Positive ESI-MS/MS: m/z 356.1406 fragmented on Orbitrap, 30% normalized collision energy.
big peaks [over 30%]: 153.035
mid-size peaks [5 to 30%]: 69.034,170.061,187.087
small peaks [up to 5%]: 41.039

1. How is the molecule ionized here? [M+H]+
2. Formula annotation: C19H18FN3O3
3. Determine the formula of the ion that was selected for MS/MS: C19H19FN3O3+
4. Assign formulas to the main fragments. 187.087 C11H11N2O+; 170.061 C8H9FNO2+; 153.035 C8H6FO2+; 69.034 C4H5O+
5. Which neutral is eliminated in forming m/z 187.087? C8H8FNO2
6. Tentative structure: COc1ccc(C(=O)NCC(C)c2nc(-c3ccccc3)no2)c(F)c1
